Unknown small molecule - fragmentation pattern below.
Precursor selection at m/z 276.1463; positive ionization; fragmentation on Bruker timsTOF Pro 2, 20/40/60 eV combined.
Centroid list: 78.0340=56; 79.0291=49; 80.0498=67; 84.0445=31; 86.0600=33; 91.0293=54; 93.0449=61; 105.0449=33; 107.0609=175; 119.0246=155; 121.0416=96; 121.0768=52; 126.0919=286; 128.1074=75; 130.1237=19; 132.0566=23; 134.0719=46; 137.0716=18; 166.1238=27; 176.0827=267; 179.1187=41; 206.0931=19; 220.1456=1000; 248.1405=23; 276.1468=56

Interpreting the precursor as [M+H]+ gives M = 276.1463 - 1.0073, i.e. 275.1390 Da.
Entry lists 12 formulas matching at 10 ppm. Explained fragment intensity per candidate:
C10H18FN5O3 -1.3 ppm, 38%
C13H17N5O2 +2.9 ppm, 95%
C11H22N3O3P -3.1 ppm, 38%
Formula C13H17N5O2 matches the most product ion signal (+2.9 ppm, 8 rings plus double bonds).
Identify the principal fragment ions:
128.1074 C7H14NO+, loss of C6H4N4O
126.0919 C7H12NO+, loss of C6H6N4O
86.0600 C4H8NO+, loss of C9H10N4O
84.0445 C4H6NO+, loss of C9H12N4O
80.0498 C5H6N+, loss of C8H12N4O2
78.0340 C5H4N+, loss of C8H14N4O2
Which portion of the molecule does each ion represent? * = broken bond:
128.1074 *N1CCOC(CCC)C1
126.0919 *N1CCOC(CCC)C1
86.0600 *C1CN(*)CCO1
84.0445 *C1CN(*)CCO1
Confirmed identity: 2-propyl-4-{[1,2,3,4]tetrazolo[1,5-a]pyridine-6-carbonyl}morpholine, C13H17N5O2, CCCC1CN(C(=O)c2ccc3nnnn3c2)CCO1
